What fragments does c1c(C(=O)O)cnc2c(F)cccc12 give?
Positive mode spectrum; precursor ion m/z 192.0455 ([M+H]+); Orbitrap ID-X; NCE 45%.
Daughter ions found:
5-30%: 172.0392
>30%: 128.0492 / 146.0399 / 148.0555 / 164.0504 / 192.0454
